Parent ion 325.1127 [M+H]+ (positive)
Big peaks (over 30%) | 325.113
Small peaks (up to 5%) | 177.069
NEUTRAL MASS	324.1056
CANDIDATE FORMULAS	C13H19ClF2N2O3 (+0.6 ppm), C14H17FN4O2S (-0.6 ppm), C14H23ClFO3P (-1.0 ppm), C11H15F3N4O4 (+2.7 ppm); 32 CHNOPSFCl formulas within 5 ppm
FORMULA	C14H17FN4O2S
SMILES	CN(C1CCN(c2ncnc3ccc(F)cc23)C1)S(C)(=O)=O
INSTRUMENT	Orbitrap ID-X
COLLISION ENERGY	NCE 20
